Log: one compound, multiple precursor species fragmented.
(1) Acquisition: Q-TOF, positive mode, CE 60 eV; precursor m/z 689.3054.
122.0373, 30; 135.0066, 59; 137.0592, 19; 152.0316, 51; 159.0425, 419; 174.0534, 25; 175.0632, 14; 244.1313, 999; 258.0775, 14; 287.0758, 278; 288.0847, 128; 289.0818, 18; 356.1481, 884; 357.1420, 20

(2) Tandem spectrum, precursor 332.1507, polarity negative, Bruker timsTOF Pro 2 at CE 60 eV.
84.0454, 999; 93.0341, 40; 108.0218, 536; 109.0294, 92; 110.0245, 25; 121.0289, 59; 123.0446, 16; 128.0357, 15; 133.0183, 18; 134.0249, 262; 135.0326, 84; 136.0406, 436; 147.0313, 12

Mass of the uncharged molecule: 333.1581 from 689.3054 as [2M+Na]+, 333.1580 from 332.1507 as [M-H]-.
FORMULA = C18H23NO5
FRAGMENTS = from the [M-H]- precursor, 121.0289 C7H5O2-, 109.0294 C6H5O2-, 108.0218 C6H4O2-, 93.0341 C6H5O-, 84.0454 C4H6NO-
SMILES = C(=O)(O)C1CC1C(=O)NCc1cccc(OC)c1OC1CCCC1
